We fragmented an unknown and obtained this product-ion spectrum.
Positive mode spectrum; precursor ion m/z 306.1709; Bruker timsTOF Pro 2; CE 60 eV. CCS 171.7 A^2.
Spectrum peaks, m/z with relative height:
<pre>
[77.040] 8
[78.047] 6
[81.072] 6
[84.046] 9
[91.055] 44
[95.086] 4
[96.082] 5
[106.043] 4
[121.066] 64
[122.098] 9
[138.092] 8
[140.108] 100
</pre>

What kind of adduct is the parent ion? [M+H]+
Give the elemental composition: C17H23NO4
Structure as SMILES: COc1cccc(CC(=O)N2CCCCC2CCC(=O)O)c1
